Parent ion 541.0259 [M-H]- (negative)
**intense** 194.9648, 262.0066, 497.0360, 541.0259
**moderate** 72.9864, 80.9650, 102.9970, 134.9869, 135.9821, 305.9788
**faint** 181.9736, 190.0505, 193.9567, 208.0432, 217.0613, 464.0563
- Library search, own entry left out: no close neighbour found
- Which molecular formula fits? C18H18N6O8S3
- Proposed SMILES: C(=O)(NC1C(=O)N2C(C(=O)O)=C(CSc3nnnn3CS(=O)(=O)O)CSC12)C(O)c1ccccc1
- Which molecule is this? Cefonicid
- Instrument: Orbitrap ID-X
- Which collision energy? NCE 20
